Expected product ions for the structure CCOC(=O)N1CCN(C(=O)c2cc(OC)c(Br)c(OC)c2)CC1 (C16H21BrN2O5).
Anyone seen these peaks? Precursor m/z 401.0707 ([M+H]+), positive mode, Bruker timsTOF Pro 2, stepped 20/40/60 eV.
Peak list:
strong (>30%): 242.966
medium (5-30%): 401.072 214.971 199.947 186.976 184.924 154.950 108.057 78.046
weak (<5%): 169.937 93.034 79.054 77.039
